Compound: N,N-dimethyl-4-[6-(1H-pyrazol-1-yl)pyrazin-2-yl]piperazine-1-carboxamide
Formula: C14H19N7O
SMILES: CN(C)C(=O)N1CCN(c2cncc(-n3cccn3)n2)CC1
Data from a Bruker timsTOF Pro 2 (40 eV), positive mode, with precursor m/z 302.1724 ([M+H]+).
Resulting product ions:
s, >30%: [72.046 188.094 214.109 215.106 257.115]
m, 5-30%: [93.046 119.036 119.061 120.057 145.052 161.083 187.098]
CCS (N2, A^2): 161.9
